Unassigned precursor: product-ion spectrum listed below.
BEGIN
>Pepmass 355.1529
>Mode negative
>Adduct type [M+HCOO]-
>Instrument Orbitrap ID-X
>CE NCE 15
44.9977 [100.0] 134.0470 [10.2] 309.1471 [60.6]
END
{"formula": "C16H18N6O", "smiles": "CC(NC(=O)CCn1cnc2c(N)ncnc21)c1ccccc1"}
